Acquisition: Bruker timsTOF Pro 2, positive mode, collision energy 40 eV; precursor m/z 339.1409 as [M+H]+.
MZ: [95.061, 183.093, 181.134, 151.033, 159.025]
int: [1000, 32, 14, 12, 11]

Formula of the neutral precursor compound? C14H19FN6OS. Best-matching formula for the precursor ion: C14H20FN6OS+. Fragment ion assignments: 95.061 C5H7N2+. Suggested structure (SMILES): CN(CC1CC(F)CN1Cc1ccnn1C)C(=O)c1cnns1.
